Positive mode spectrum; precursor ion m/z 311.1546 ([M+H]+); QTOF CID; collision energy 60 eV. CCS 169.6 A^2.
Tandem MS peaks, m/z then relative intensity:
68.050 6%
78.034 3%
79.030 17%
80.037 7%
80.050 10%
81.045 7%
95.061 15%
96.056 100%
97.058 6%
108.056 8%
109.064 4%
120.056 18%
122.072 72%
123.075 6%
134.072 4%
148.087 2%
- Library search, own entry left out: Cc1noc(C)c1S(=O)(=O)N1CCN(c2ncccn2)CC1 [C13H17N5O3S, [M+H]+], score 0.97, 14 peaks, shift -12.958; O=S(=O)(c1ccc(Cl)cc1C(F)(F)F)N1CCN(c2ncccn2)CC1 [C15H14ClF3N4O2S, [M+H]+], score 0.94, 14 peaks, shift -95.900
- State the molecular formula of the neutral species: C14H22N4O2S
- how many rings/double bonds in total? 6
- Substructures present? sulfonamide; piperazine; pyrimidine
- Best-matching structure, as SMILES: O=S(=O)(CC1CCCC1)N1CCN(c2ncccn2)CC1
